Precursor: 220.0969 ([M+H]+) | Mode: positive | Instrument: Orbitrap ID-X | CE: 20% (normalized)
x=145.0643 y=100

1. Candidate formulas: C12H13NO3 (+0.4 ppm), C10H15F2NS (+1.4 ppm), C7H14ClN5O (+4.3 ppm), C9H14FNO4 (-4.9 ppm)
2. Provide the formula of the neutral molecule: C12H13NO3
3. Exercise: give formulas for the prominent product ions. 145.0643 C10H9O+
4. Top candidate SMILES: O=C(O)CNC(=O)c1ccc2c(c1)CCC2
5. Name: 2-(2,3-dihydro-1H-inden-5-ylformamido)acetic acid
